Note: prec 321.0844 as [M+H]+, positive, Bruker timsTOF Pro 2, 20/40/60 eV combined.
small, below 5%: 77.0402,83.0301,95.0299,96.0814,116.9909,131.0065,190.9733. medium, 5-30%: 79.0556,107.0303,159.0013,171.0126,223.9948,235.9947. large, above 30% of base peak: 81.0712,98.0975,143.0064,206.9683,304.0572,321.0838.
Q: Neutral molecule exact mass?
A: 320.0762
Q: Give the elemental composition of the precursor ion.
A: C13H19ClFN2O2S+
Q: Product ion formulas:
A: 304.0572 C13H16ClFNO2S+; 206.9683 C7H5ClFO2S+; 143.0064 C7H5ClF+; 98.0975 C6H12N+; 81.0712 C6H9+
Q: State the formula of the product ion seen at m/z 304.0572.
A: C13H16ClFNO2S+
Q: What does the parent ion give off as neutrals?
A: H3N (ammonia) to 304.0572
Q: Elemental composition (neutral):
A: C13H18ClFN2O2S
Q: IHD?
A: 5
Q: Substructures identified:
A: primary amine; sulfonamide; benzene ring; aryl fluoride; aryl chloride
Q: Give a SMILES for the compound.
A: Cc1cc(S(=O)(=O)NC2CCCCC2N)c(Cl)cc1F
